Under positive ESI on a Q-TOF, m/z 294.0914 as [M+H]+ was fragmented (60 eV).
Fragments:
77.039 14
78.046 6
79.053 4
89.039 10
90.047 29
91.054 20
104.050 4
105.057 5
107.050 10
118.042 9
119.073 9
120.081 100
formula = C13H15N3O3S
smiles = c1(C(=O)NC)ccc(Cn2ccnc2S(C)(=O)=O)cc1
